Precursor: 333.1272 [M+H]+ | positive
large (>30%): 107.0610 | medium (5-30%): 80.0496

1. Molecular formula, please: C17H20N2O3S
2. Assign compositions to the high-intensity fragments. 107.0610 C6H7N2+
3. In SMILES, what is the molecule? CC(=O)Nc1ccc(NS(=O)(=O)c2c(C)cc(C)cc2C)cc1
4. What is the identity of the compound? N-[4-(2,4,6-trimethylbenzenesulfonamido)phenyl]acetamide
5. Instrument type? Bruker timsTOF Pro 2
6. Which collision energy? 40 eV
7. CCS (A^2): 186.1
